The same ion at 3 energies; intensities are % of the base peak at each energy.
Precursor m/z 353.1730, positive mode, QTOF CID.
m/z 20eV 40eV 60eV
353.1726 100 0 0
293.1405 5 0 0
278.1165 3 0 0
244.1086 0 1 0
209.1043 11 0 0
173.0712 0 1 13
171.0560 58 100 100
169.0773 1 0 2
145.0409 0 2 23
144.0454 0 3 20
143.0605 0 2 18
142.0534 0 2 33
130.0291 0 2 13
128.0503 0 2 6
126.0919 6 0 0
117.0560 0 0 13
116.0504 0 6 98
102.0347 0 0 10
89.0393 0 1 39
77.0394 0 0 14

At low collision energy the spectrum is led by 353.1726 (C18H21N6O2+); at high energy, 171.0560 (C10H7N2O+) takes over.
adduct	[M+H]+
fragments	209.1043 C9H13N4O2+; 173.0712 C10H9N2O+; 171.0560 C10H7N2O+; 143.0605 C9H7N2+; 142.0534 C9H6N2+; 77.0394 C6H5+
formula	C18H20N6O2
smiles	n1nn(C)cc1C1CN(C(=O)c2ccnn2-c2ccccc2)CC1OC
